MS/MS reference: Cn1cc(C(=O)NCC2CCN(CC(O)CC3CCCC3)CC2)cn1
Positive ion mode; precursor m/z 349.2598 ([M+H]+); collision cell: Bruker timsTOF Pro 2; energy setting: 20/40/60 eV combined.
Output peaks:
low [below 5%]: 98.0970 [C6H12N+], 110.0971 [C7H12N+], 206.1291 [C11H16N3O+], 235.1557 [C12H19N4O+]
mid [5-30%]: 206.1908 [C14H24N+], 224.2015 [C14H26NO+], 331.2493 [C19H31N4O+]
high [above 30% of base peak]: 109.0403 [C5H5N2O+], 349.2603 [C19H33N4O2+]
CCS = 193.3
